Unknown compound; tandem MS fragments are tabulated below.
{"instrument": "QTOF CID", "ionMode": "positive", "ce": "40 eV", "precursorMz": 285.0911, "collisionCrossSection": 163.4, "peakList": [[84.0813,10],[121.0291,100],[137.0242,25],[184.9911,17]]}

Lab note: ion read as [M+H]+, so M = 285.0911 - 1.0073 = 284.0838 Da.
Elemental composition C12H16N2O4S (+2.6 ppm, RDBE 6), picked from 41 formulas within 10 ppm.
Main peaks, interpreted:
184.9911 C7H5O4S+, loss of C5H12N2
121.0291 C7H5O2+, loss of C5H12N2O2S
84.0813 C5H10N+, loss of C7H7NO4S
Identified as c12ccc(S(=O)(=O)N3CCC(N)C3C)cc1OCO2 (molecular formula C12H16N2O4S).
No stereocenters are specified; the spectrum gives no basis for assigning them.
